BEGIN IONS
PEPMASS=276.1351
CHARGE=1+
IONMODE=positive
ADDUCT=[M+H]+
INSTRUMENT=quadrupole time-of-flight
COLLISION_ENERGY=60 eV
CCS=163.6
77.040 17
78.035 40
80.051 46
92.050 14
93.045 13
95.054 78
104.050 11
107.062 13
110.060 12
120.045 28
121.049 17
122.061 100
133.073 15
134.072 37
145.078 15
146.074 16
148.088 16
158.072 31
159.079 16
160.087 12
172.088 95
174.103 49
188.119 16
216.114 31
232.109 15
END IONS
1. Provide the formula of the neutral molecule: C14H17N3O3
2. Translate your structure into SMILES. COC(=O)C1CCn2c(nnc2-c2cc(C)oc2C)C1
